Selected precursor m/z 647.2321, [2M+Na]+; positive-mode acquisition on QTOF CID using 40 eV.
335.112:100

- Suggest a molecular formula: C16H16N4O3
